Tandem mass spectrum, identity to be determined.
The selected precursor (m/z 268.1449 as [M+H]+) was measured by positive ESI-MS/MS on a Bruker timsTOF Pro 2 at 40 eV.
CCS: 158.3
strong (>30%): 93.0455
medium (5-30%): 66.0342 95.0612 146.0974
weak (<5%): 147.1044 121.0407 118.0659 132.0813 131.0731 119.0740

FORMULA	C16H17N3O
RDBE	10
SMILES	Cc1cnc(C(=O)N2CCCCc3ccccc32)cn1
